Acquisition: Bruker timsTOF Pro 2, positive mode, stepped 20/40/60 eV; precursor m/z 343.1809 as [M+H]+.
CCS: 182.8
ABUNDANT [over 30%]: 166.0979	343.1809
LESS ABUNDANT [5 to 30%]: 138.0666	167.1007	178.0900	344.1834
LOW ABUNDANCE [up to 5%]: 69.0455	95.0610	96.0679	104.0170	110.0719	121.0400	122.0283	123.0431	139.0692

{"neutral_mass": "342.1726", "precursor_ion": "C15H27N4O3S+", "fragments": "178.0900 C7H16NO2S+; 166.0979 C8H12N3O+; 138.0666 C6H8N3O+; 122.0283 C3H8NO2S+; 95.0610 C5H7N2+", "formula": "C15H26N4O3S", "rdbe": "5", "groups": "urea, pyrazole", "smiles": "CCn1nc(C)c(NC(=O)N2CCC(C)(C)S(=O)(=O)CC2)c1C", "name": "N-(1-ethyl-3,5-dimethyl-1H-pyrazol-4-yl)-7,7-dimethyl-1,1-dioxo-1lambda6,4-thiazepane-4-carboxamide"}
